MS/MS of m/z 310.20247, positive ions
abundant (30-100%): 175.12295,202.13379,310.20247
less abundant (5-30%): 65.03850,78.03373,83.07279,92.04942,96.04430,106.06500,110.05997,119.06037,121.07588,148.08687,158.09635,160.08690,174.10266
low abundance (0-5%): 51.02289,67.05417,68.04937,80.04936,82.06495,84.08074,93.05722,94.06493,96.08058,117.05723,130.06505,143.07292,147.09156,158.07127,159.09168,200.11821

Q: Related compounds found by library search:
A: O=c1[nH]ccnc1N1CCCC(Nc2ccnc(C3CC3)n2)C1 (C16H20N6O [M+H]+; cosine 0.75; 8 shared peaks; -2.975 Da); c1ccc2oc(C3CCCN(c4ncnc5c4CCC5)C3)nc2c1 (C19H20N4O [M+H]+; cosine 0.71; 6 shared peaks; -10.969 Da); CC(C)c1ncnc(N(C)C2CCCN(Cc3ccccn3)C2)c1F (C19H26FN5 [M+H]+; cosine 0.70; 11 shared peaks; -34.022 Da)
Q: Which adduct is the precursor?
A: [M+H]+
Q: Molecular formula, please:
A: C18H23N5
Q: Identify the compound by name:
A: N-{5H,6H,7H-CYCLOPENTA[D]PYRIMIDIN-4-YL}-1-[(PYRIDIN-2-YL)METHYL]PIPERIDIN-3-AMINE
Q: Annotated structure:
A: c1ccc(CN2CCCC(Nc3ncnc4c3CCC4)C2)nc1
Q: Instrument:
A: Orbitrap ID-X, MSn scans merged into one pseudo-MS2
Q: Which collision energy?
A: NCE 20/40/45/60 merged
